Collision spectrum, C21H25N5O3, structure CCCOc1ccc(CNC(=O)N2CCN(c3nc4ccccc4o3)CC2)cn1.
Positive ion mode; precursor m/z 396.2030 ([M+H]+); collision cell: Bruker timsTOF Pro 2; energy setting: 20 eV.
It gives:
{"mz_array": [150.0918,396.2035,108.0446,204.1140,230.0922,247.1193], "intensity_array": [1000,859,362,237,29,29], "assignment": ["C9H12NO+","C21H26N5O3+","C6H6NO+","C11H14N3O+","C12H12N3O2+","C12H15N4O2+"]}
Ion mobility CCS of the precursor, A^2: 187.0
